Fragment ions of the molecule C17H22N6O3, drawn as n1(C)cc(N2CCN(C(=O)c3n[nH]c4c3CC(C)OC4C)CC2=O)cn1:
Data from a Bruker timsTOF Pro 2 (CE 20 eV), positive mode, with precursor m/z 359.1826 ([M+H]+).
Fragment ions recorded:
• 112.0872 — 3 C5H10N3+;
• 161.0716 — 11 C9H9N2O+;
• 179.0822 — 60 C9H11N2O2+;
• 181.1091 — 15 C8H13N4O+;
• 220.1084 — 3 C11H14N3O2+;
• 222.1243 — 10 C11H16N3O2+;
• 244.1084 — 3 C13H14N3O2+;
• 262.1191 — 20 C13H16N3O3+;
• 331.1876 — 4 C16H23N6O2+;
• 341.1721 — 21 C17H21N6O2+;
• 359.1827 — 100 C17H23N6O3+
